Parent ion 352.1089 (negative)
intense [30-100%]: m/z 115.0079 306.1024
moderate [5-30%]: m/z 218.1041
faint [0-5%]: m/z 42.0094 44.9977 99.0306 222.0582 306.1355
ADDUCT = [M+HCOO]-
CANDIDATE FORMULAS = C14H23Cl2NO2 (+0.4 ppm), C13H17N5O2S (+1.3 ppm), C8H12F3N9O (-3.2 ppm), C8H18ClN9S (+4.1 ppm), C10H15F2N5O4 (+4.8 ppm); 21 CHNOPSFCl formulas within 5 ppm
FORMULA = C13H17N5O2S
PRECURSOR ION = C14H18N5O4S-
FRAGMENTS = 306.1024 C13H16N5O2S-; 115.0079 C2H3N4S-
GROUPS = amide; thioether; benzene ring
SMILES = CCOc1ccc(NC(=O)C(C)Sc2nnnn2C)cc1
INSTRUMENT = Orbitrap ID-X
COLLISION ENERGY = 20% (normalized)
